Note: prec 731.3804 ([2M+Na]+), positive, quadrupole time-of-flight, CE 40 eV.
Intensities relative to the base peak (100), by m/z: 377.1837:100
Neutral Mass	354.1943
Formula	C21H26N2O3
Precursor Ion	C42H52N4NaO6+
Fragments	377.1837 C21H26N2NaO3+
